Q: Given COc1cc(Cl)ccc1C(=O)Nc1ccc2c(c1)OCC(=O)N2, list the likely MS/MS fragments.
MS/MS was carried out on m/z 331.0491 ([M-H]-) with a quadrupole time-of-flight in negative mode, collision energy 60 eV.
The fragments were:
strong (>30%): 161.0353 [C8H5N2O2-] 159.0194 [C8H3N2O2-]
medium (5-30%): 134.0239 [C7H4NO2-] 146.0245 [C8H4NO2-] 133.0401 [C7H5N2O-] 118.0291 [C7H4NO-] 116.0138 [C7H2NO-] 121.0408 [C6H5N2O-] 120.0323
weak (<5%): 189.0301 [C9H5N2O3-] 175.0159 91.0191 [C6H3O-] 245.9953 76.0195 [C5H2N-] 91.0300 [C5H3N2-]
